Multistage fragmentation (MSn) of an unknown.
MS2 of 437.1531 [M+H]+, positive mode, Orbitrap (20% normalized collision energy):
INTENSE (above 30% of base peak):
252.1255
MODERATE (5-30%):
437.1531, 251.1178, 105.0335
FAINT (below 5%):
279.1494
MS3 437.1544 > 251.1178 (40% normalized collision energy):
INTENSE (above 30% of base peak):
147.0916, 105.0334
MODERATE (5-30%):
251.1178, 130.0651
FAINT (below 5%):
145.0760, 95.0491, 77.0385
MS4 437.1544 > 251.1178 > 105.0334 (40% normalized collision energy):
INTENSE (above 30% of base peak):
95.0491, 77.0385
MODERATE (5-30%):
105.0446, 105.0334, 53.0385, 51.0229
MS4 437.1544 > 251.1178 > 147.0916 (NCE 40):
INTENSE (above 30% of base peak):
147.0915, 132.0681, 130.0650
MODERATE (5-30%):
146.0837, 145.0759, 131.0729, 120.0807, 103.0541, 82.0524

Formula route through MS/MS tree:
C24H25N2O4S+ -(C8H10O3S)-> C16H15N2O+ -(C9H10N2)-> C7H5O+
C24H25N2O4S+ -(C8H10O3S)-> C16H15N2O+ -(C7H4O)-> C9H11N2+
- What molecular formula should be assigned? C24H24N2O4S
- Please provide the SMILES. O=C(c1ccccc1)N1CCCc2cc(NS(=O)(=O)CCOc3ccccc3)ccc21
